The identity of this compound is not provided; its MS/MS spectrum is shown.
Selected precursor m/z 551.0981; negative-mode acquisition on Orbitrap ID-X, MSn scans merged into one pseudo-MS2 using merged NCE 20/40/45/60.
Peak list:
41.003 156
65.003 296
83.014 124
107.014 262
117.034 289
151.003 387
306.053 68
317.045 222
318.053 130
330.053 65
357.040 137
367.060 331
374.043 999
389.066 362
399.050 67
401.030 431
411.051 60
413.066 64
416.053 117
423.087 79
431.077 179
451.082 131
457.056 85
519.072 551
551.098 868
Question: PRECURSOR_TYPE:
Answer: [M-H]-
Question: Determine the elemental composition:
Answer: C31H20O10
Question: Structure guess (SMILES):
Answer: COc1ccc(-c2cc(=O)c3c(O)cc(O)cc3o2)cc1-c1c(O)cc(O)c2c(=O)cc(-c3ccc(O)cc3)oc12
Question: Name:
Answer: Bilobetin
Question: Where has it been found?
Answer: Ginkgo biloba, Taxus baccata and 4 more
